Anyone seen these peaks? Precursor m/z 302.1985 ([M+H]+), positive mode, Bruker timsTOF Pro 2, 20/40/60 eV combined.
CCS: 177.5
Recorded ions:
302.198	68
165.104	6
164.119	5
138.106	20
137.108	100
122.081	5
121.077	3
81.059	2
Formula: C16H23N5O
Groups: amide; aniline nitrogen; pyridine; pyrazole
Smiles: Cc1nn(C)c(C)c1C(C)C(=O)Nc1ccc(N(C)C)cn1
